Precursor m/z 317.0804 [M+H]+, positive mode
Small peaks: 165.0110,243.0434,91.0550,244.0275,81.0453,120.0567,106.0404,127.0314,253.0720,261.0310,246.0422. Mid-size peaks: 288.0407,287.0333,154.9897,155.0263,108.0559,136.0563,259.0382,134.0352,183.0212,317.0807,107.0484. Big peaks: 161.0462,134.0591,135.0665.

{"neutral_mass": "316.0727", "formula": "C15H13ClN4O2", "smiles": "CCOc1cc(Cl)ccc1C(=O)Nc1ccc2nncn2c1", "instrument": "Bruker timsTOF Pro 2", "collision_energy": "40 eV", "ccs": "176.2"}
